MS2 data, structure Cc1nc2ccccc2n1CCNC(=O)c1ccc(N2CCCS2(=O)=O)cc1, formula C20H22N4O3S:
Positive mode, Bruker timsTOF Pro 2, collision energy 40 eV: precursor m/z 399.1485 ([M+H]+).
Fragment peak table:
m/z:
132.0448; 133.0765; 175.0870; 203.1182; 224.0380; 267.0802
abundance:
5; 15; 53; 2; 11; 100
ann:
C8H6NO+; C8H9N2+; C10H11N2O+; C12H15N2O+; C10H10NO3S+; -
Collision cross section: 181.8
